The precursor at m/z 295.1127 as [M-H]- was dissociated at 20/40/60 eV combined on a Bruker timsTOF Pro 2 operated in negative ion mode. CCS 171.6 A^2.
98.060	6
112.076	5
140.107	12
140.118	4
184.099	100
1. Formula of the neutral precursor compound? C14H20N2O3S
2. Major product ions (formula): 140.118 C9H16O-; 140.107 C8H14NO-; 112.076 C6H10NO-; 98.060 C5H8NO-
3. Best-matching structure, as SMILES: CCN(CCc1nccs1)C(=O)C1CCC(C(=O)O)C1
